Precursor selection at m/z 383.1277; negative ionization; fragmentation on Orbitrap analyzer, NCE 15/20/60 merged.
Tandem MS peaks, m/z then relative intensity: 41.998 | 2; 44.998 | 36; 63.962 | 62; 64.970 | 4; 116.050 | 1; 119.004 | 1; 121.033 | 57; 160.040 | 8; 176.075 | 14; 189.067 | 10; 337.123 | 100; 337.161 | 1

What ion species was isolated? [M+HCOO]-. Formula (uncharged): C16H22N2O4S. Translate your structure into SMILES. CC(C)CS(=O)(=O)C1CN(C(=O)CNC(=O)c2ccccc2)C1.
